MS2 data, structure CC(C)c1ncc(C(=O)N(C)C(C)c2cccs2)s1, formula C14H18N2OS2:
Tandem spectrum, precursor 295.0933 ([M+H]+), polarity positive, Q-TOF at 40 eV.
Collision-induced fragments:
{"mzs": [86.006, 111.027, 112.023, 113.030, 127.045, 128.053, 168.036, 169.043, 170.051, 183.059, 185.075],
 "intensities": [0.09, 0.23, 0.15, 0.66, 0.02, 1.00, 0.02, 0.04, 0.09, 0.05, 0.40],
 "ann": ["C3H4NS+", "C6H7S+", "C5H6NS+", "C5H7NS+", "C6H9NS+", "C6H10NS+", "C7H8N2OS+", "C7H9N2OS+", "C7H10N2OS+", "C8H11N2OS+", "C8H13N2OS+"]}
CCS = 170.8
